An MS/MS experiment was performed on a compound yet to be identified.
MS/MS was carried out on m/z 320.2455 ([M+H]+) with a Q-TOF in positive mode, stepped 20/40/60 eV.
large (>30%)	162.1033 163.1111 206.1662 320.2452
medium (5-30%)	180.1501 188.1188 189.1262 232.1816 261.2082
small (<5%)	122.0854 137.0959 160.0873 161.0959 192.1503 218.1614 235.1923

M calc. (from [M+H]+): 320.2455 - 1.0073 = 319.2382 Da
A 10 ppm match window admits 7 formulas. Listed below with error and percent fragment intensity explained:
C14H30FN5O2 -0.4 ppm, 74%
C15H34N3O2P -2.0 ppm, 49%
C16H34ClN3O -2.6 ppm, 48%
C17H29N5O +3.2 ppm, 99%
C16H33NO5 +7.4 ppm, 8%
C17H29N5O accounts for the largest share of fragment intensity and is selected (+3.2 ppm, RDBE 6).
Assigned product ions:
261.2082 C15H25N4+, loss of C2H5NO
235.1923 C13H23N4+, loss of C4H7NO
232.1816 C14H22N3+, loss of C3H8N2O
206.1662 C12H20N3+, loss of C5H10N2O
188.1188 C11H14N3+, loss of C6H16N2O
180.1501 C10H18N3+, loss of C7H12N2O
162.1033 C9H12N3+, loss of C8H18N2O
Pretty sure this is CNC(=O)CN1CCN(c2nc(C)c(CC(C)C)c(C)n2)CC1 - formula checks out as C17H29N5O.
